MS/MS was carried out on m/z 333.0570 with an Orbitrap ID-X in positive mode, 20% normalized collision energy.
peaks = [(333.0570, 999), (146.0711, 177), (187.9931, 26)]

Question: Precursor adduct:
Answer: [M+H]+
Question: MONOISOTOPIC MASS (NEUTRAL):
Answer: 332.0499
Question: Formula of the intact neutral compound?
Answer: C15H13ClN4OS
Question: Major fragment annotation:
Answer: 146.0711 C8H8N3+
Question: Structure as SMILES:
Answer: O=C(NCCn1ccc(-c2ccncc2)n1)c1ccc(Cl)s1
